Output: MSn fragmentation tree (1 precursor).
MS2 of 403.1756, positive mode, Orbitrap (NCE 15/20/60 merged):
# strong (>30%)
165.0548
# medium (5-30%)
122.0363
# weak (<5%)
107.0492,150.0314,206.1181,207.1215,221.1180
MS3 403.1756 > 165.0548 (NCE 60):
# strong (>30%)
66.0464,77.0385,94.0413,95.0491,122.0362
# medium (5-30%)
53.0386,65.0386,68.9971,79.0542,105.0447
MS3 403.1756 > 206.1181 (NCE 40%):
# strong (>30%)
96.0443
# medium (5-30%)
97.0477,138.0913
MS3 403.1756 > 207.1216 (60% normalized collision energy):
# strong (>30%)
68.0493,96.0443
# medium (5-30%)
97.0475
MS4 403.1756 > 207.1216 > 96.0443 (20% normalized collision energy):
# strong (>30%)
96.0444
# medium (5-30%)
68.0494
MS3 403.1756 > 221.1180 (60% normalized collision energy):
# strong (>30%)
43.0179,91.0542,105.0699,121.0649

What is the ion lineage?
C22H27O7+ -(C13H18O4)-> C9H9O3+
C22H27O7+ -(C9H10O4)-> C13H17O3+
Q: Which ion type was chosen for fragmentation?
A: [M+H]+
Q: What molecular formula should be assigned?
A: C22H26O7
Q: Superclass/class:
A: Azaphilones
Q: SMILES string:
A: C1(O)CC2=C(COC(CCC)=C2)C(=O)C1(C)OC(=O)c1c(C)cc(OC)cc1O
